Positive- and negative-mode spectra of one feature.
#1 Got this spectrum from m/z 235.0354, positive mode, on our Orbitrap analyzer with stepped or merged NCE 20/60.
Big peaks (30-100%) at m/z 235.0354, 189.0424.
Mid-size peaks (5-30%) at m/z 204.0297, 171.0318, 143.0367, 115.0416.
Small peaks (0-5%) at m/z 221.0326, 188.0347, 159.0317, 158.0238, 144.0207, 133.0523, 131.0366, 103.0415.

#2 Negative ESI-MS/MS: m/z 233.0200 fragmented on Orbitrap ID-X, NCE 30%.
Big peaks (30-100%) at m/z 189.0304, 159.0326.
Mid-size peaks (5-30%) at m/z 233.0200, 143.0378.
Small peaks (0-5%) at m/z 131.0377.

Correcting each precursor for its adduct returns 234.0281 from 235.0354 as [M+H]+, 234.0273 from 233.0200 as [M-H]-.
Formula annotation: C10H6N2O5
Fragment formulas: from the [M+H]+ precursor, 189.0424 C10H7NO3+; 188.0347 C10H6NO3+; 171.0318 C10H5NO2+; 143.0367 C9H5NO+; 115.0416 C8H5N+
Which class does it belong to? Quinoline carboxylic acids
Suggested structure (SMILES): O=C(O)c1c[nH]c2c([N+](=O)[O-])cccc2c1=O
